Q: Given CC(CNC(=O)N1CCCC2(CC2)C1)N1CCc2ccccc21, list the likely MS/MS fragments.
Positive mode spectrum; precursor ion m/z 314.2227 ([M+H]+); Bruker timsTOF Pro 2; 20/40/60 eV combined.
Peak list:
195.150 100 C11H19N2O+
203.118 88 C12H15N2O+
112.112 51 C7H14N+
119.073 30 C8H9N+
314.223 25 C19H28N3O+
95.086 24 C7H11+
120.081 17 C8H10N+
118.065 15 C8H8N+
138.092 11 C8H12NO+
67.054 8 C5H7+
160.113 8 C11H14N+
101.071 5 C4H9N2O+
93.070 5 C7H9+
84.081 4 C5H10N+
110.097 4 C7H12N+
CCS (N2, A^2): 179.2
